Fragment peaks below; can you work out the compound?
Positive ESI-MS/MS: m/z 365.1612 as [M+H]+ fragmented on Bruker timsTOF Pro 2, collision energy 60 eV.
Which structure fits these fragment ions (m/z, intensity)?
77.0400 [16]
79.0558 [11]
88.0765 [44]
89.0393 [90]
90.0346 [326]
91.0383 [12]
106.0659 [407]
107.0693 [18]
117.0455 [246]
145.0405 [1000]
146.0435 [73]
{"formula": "C20H20N4O3", "smiles": "O=C(Nc1ccc(CC(=O)N2CCOCC2)cc1)c1n[nH]c2ccccc12"}
